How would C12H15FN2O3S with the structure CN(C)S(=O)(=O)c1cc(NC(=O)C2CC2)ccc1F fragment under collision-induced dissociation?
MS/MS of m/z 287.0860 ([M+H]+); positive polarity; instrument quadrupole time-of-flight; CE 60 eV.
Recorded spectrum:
mz  Abund [%]
69.0344  8
77.0391  9
83.0303  100
95.0295  7
103.0552  20
109.0446  10
110.0410  32
122.0410  18
133.0469  14
135.0484  14
136.0545  12
139.0674  9
140.0728  14
148.0569  11
150.0355  15
162.0354  11
Collision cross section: 164.1
